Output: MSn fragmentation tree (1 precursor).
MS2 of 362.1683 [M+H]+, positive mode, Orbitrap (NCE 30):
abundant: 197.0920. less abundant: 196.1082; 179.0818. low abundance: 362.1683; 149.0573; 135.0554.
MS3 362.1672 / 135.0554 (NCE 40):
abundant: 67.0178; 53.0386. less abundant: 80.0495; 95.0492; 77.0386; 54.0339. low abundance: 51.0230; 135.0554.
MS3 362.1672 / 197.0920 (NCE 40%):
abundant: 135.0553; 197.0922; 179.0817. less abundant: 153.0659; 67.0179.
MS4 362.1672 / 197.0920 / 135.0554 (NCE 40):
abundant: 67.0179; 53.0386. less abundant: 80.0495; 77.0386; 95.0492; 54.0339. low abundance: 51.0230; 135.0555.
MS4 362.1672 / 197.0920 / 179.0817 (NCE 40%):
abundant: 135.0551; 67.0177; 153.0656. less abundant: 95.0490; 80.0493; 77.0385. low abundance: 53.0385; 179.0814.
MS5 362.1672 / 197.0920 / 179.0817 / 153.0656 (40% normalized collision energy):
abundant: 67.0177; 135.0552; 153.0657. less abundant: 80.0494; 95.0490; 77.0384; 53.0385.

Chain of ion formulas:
C16H23F3N3O3+, minus C9H16F3NO2 gives C7H7N2O+
FORMULA	C16H22F3N3O3
SMILES	CC1Cc2c(C(=O)NC3CCC(O)(C(F)(F)F)CC3)n[nH]c2C(C)O1
